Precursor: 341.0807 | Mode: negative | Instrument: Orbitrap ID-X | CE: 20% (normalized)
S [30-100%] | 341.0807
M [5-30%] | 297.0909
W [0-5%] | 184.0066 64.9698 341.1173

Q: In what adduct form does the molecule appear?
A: [M-H]-
Q: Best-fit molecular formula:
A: C14H18N2O6S
Q: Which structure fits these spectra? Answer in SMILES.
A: OC(=O)C1(OC)CCN(S(=O)(=O)c2ccc(C(N)=O)cc2)CC1
